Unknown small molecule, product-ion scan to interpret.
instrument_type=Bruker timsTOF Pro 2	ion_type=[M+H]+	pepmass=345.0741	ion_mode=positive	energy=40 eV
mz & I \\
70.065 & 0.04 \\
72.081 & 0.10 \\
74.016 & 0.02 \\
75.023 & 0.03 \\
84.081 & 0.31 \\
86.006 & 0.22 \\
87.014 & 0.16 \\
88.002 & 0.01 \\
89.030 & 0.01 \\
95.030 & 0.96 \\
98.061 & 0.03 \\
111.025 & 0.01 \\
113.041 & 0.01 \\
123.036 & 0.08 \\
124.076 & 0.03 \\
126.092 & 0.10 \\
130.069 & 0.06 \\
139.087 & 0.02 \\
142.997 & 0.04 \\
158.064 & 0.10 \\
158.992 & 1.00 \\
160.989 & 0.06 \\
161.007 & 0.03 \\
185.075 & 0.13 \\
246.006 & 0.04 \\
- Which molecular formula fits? C14H17FN2O3S2
- SMILES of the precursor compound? O=C(C1CSCN1S(=O)(=O)c1ccc(F)cc1)N1CCCC1
